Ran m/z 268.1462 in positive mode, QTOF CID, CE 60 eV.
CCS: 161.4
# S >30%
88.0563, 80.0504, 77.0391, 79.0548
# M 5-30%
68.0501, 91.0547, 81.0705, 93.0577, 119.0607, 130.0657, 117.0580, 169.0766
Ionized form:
[M+H]+
State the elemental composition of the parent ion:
C13H19FN3O2+
Fragment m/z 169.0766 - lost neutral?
C2H10FNO2
Anyone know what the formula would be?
C13H18FN3O2
What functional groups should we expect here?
amide; tertiary amine; pyrrolidine
Structure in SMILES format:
NC(=O)C1CC(F)CN1Cc1noc2c1CCCC2
Best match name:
(2S,4R)-4-fluoro-1-[(4,5,6,7-tetrahydro-1,2-benzoxazol-3-yl)methyl]pyrrolidine-2-carboxamide
